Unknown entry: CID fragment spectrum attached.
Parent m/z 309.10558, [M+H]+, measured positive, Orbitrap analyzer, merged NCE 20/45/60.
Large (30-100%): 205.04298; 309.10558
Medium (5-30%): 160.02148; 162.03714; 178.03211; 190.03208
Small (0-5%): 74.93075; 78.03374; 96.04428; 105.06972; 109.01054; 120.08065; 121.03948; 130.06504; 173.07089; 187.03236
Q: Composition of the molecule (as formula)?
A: C18H16N2OS
Q: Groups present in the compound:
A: amide; benzene ring; pyridine; thiophene
Q: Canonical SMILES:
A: CC(NC(=O)c1ccc(-c2cccs2)nc1)c1ccccc1
Q: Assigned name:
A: N-(1-PHENYLETHYL)-6-(THIOPHEN-2-YL)PYRIDINE-3-CARBOXAMIDE
